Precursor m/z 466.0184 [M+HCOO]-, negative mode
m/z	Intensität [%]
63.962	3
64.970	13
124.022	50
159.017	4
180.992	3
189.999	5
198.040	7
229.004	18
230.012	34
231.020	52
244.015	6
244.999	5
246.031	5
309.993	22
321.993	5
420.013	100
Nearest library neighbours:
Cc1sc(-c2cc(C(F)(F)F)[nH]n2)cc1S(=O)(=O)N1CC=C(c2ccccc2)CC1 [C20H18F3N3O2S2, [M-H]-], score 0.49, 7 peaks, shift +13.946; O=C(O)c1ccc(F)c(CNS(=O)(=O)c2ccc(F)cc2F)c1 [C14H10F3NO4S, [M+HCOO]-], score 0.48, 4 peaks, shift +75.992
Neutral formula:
C15H14F3N3O2S3
Label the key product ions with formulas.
420.013 C15H13F3N3O2S3-, 64.970 HO2S-
Top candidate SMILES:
Cc1sc(-c2cc(C(F)(F)F)[nH]n2)cc1S(=O)(=O)NCCc1cccs1
So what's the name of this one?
2-METHYL-N-[2-(THIOPHEN-2-YL)ETHYL]-5-[5-(TRIFLUOROMETHYL)-1H-PYRAZOL-3-YL]THIOPHENE-3-SULFONAMIDE
MS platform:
Orbitrap ID-X
CE:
merged NCE 15/20/60
